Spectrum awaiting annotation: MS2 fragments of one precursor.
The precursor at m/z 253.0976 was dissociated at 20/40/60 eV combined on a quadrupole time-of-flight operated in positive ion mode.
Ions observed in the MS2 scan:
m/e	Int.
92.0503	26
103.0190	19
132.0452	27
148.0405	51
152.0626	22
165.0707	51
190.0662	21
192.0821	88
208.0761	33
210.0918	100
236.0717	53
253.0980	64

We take [M+H-CH3OH]+, so the intact neutral weighs 253.0976 + 31.0189 = 284.1165 Da.
The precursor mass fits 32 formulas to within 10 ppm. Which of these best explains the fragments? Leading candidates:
C7H18FN6O3P +1.2 ppm, 100%
C16H16N2O3 +1.6 ppm, 100%
C13H17FN2O4 -2.5 ppm, 95%
C10H17N6O2P +5.2 ppm, 78%
C9H13FN8O2 +7.0 ppm, 78%
Candidate C16H16N2O3 preferred (+1.6 ppm, RDBE 10); candidates such as C7H18FN6O3P achieve the same coverage only with more heteroatom kinds.
Fragment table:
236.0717 C15H10NO2+, loss of ammonia (H3N)
210.0918 C14H12NO+, loss of isocyanic acid (CHNO)
208.0761 C14H10NO+, loss of formamide (or NH3 + CO) (CH3NO)
192.0821 C14H10N+, loss of CH3NO2
148.0405 C8H6NO2+, loss of C7H7N
132.0452 C8H6NO+, loss of C7H7NO
92.0503 C6H6N+, loss of C9H7NO2
Q: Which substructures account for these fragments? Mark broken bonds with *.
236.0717 *Cc1cccc(NC(=O)c2cccc(C(*)=O)c2)c1
210.0918 *Cc1cccc(NC(=O)c2cccc(*)c2)c1
208.0761 *Cc1cccc(NC(=O)c2cccc(*)c2)c1
148.0405 *C(=O)c1cccc(C(N)=O)c1
Formula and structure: C16H16N2O3; COCc1cccc(NC(=O)c2cccc(C(N)=O)c2)c1
